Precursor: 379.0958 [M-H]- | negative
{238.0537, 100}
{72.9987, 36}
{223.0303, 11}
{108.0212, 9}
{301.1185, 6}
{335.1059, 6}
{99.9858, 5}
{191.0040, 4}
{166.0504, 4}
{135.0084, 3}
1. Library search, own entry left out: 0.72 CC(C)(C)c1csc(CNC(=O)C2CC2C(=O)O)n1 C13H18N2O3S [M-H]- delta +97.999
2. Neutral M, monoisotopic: 380.1042
3. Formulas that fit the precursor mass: C12H20F4N2O5S (+0.4 ppm), C18H21O7P (+1.5 ppm), C15H22F2N2O3S2 (-2.4 ppm), C17H20N2O6S (-3.0 ppm); 84 CHNOPSFCl formulas within 5 ppm
4. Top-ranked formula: C17H20N2O6S
5. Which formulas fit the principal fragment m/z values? 335.1059 C16H19N2O4S-, 301.1185 C16H17N2O4-, 238.0537 C11H12NO3S-, 108.0212 C6H4O2-, 72.9987 C2H3NS-
6. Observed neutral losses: CO2 (carbon dioxide) to 335.1059
7. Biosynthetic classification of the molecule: Amino acids and Peptides / β-lactams / Penicillins
8. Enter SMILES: COc1cccc(OC)c1C(=O)NC1C(=O)N2C1SC(C)(C)C2C(=O)O
9. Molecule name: methicillin
10. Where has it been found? Tanacetum argenteum
11. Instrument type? Orbitrap ID-X
12. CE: stepped or merged NCE 15/20/60
